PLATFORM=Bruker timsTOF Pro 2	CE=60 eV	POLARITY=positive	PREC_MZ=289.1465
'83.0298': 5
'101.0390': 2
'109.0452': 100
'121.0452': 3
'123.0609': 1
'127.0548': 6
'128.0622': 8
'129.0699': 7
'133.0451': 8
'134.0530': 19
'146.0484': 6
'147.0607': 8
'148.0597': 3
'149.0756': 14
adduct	[M+H]+
formula	C15H17FN4O
smiles	CC1c2cc(F)ccc2CCN1C(=O)CCn1cncn1
name	1-(7-fluoro-1-methyl-1,2,3,4-tetrahydroisoquinolin-2-yl)-3-(1H-1,2,4-triazol-1-yl)propan-1-one
